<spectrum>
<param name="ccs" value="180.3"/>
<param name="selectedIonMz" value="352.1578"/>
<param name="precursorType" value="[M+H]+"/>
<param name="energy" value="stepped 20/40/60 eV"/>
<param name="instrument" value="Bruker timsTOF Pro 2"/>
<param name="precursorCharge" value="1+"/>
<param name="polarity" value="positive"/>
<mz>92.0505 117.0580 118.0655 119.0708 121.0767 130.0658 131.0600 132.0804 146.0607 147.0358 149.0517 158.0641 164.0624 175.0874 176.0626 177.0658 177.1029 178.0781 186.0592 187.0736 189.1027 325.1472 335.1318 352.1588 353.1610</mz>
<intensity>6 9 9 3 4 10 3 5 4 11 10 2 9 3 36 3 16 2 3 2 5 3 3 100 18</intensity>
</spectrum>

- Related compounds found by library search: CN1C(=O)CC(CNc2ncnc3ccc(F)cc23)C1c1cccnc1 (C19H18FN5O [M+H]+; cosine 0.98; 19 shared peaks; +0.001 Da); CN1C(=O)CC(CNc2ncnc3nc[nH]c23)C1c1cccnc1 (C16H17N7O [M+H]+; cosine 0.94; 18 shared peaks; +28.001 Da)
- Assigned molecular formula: C19H18FN5O
- Assign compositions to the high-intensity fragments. 177.1029 C10H13N2O+; 176.0626 C9H7FN3+; 149.0517 C8H6FN2+; 147.0358 C8H4FN2+; 118.0655 C8H8N+
- Functional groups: lactam, benzene ring, pyridine, pyrimidine, aryl fluoride
- Library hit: (4S,5R)-4-{[(5-fluoroquinazolin-4-yl)amino]methyl}-1-methyl-5-(pyridin-3-yl)pyrrolidin-2-one
- Any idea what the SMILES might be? CN1C(=O)CC(CNc2ncnc3cccc(F)c23)C1c1cccnc1
